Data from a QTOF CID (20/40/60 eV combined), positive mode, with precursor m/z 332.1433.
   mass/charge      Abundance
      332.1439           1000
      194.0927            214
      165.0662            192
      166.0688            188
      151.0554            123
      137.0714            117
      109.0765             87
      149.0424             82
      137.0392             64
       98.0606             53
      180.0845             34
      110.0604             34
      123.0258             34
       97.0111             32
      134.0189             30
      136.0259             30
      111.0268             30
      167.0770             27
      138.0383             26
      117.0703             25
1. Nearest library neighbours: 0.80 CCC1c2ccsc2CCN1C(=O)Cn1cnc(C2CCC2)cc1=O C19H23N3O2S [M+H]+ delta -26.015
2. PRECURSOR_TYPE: [M+H]+
3. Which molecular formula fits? C17H21N3O2S
4. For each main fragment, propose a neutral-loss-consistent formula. 194.0927 C9H12N3O2+; 166.0688 C9H12NS+; 165.0662 C8H9N2O2+; 137.0714 C7H9N2O+; 109.0765 C6H9N2+
5. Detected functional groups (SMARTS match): amide, thiophene, pyrimidine
6. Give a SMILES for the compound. O=C(Cn1cnc(C)c(C)c1=O)N1CCc2sccc2C1CC
